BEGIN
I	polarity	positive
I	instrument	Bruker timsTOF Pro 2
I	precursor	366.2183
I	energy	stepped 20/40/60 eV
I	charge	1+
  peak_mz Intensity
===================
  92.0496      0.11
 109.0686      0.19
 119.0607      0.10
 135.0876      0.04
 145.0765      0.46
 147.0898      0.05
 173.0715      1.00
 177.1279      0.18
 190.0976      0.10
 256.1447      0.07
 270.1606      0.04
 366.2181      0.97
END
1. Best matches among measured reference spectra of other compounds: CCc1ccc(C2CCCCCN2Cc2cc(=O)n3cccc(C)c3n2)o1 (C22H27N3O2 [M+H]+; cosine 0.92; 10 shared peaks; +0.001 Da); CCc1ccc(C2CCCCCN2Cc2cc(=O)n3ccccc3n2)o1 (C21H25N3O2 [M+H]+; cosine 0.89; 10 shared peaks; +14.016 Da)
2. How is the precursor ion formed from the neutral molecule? [M+H]+
3. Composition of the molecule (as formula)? C22H27N3O2
4. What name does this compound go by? 2-{[2-(5-ethylfuran-2-yl)azepan-1-yl]methyl}-8-methyl-4H-pyrido[1,2-a]pyrimidin-4-one
5. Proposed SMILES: CCc1ccc(C2CCCCCN2Cc2cc(=O)n3ccc(C)cc3n2)o1
